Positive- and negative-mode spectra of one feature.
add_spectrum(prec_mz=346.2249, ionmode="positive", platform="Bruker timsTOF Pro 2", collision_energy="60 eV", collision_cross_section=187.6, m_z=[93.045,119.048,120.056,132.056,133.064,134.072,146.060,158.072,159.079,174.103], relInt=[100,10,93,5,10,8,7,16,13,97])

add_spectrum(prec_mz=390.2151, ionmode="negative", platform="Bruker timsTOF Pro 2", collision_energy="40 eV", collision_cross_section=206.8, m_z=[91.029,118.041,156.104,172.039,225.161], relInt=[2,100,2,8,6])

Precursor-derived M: 345.2176 from 346.2249 as [M+H]+; 345.2169 from 390.2151 as [M+HCOO]-.
- What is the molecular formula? C18H27N5O2
- Fragment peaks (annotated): from the [M+HCOO]- precursor, 225.161 C12H21N2O2-; 118.041 C6H4N3-
- Output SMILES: COCC1(CNC(=O)NC(c2nnc3ccccn23)C(C)C)CCC1
